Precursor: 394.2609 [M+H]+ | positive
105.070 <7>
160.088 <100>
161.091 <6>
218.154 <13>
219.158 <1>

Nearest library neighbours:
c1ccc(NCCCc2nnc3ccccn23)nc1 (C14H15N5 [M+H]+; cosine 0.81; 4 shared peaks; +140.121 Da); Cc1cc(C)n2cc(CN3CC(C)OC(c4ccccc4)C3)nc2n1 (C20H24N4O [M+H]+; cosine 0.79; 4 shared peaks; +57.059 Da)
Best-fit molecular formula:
C23H31N5O
Annotated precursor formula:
C23H32N5O+
What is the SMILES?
Cc1nn(C)c2ncc(CNCc3ccccc3CN3CC(C)OC(C)C3)cc12
Instrument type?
Bruker timsTOF Pro 2
Energy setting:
40 eV
CCS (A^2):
191.1
